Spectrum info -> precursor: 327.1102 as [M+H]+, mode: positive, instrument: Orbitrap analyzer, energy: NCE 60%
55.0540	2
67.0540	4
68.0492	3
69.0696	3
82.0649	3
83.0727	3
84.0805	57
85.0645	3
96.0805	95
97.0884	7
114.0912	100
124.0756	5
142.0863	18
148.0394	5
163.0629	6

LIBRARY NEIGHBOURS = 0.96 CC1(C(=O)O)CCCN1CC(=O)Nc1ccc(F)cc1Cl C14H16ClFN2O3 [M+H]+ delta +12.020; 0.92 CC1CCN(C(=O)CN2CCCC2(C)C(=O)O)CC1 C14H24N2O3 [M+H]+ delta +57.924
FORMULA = C15H19ClN2O4
FRAGMENTS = 148.0394 C8H6NO2+; 142.0863 C7H12NO2+; 124.0756 C7H10NO+; 114.0912 C6H12NO+; 97.0884 C6H11N+; 96.0805 C6H10N+; 84.0805 C5H10N+; 67.0540 C5H7+
RDBE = 7
GROUPS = carboxylic acid; amide; methoxy; tertiary amine; benzene ring; pyrrolidine; aryl chloride
SMILES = COc1ccc(NC(=O)CN2CCCC2(C)C(=O)O)cc1Cl
